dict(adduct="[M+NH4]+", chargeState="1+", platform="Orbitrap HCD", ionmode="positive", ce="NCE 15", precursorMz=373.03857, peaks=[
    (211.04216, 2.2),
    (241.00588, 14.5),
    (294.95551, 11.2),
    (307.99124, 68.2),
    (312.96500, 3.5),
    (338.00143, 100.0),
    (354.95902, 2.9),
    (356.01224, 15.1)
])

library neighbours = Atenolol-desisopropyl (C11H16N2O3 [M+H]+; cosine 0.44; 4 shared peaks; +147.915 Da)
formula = C12H15Cl2NO5S
precursor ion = C12H19Cl2N2O5S+
fragments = 356.01224 C12H16Cl2NO5S+, 338.00143 C12H14Cl2NO4S+, 307.99124 C11H12Cl2NO3S+
neutral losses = H3N (ammonia from the adduct) to 356.01224
smiles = CS(=O)(=O)c1ccc(C(O)C(CO)NC(=O)C(Cl)Cl)cc1
name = thiamphenicol
